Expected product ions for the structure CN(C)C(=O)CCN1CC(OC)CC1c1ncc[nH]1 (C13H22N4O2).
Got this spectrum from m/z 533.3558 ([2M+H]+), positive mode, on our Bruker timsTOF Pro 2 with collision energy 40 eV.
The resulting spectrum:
167.1191	14	C9H15N2O+
168.1127	4	C8H14N3O+
180.1122	3	C9H14N3O+
199.1447	62	C10H19N2O2+
267.1819	100	C13H23N4O2+
Collision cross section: 276.1
